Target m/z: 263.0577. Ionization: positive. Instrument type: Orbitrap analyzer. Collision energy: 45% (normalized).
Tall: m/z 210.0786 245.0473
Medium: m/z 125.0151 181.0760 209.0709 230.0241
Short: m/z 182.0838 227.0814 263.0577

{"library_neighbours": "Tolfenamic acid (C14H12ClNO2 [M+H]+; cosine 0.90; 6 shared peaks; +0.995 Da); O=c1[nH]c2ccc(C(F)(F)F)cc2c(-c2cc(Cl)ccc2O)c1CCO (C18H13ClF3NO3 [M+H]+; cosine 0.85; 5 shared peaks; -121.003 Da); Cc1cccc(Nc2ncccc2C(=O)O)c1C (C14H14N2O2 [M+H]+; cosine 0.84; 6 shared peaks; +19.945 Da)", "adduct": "[M+H]+", "neutral_mass": "262.0509", "candidate_formulas": "C12H11N2O3P (-1.2 ppm), C9H9F3N4S (+1.6 ppm), C13H11ClN2O2 (-1.8 ppm), C11H15FO2S2 (+2.6 ppm); 17 CHNOPSFCl formulas within 5 ppm", "formula": "C13H11ClN2O2", "precursor_ion": "C13H12ClN2O2+", "neutral_losses": "H2O (water) to 245.0473", "diagnostic_ions": "125.0151 = chlorobenzyl", "smiles": "Cc1c(Cl)cccc1Nc1ncccc1C(=O)O", "name": "Clonixin"}
